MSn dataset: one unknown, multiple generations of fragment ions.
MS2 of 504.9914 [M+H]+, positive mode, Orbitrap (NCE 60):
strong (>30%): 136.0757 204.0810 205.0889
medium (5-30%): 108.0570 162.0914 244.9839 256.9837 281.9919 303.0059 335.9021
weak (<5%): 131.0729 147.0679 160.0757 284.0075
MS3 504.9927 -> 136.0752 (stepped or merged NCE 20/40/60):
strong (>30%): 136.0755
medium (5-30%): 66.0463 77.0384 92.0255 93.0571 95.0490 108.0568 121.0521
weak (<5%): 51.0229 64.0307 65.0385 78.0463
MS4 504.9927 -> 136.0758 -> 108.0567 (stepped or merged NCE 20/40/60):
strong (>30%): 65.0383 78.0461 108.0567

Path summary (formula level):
C22H20Br2FN2O+ -(C14H10Br2FN)-> C8H10NO+ -(CH2N)-> C7H8O+
Formula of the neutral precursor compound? C22H19Br2FN2O. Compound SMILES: COc1cccc(NCC(F)Cn2c3ccc(Br)cc3c3cc(Br)ccc32)c1. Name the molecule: P7C3-A20.
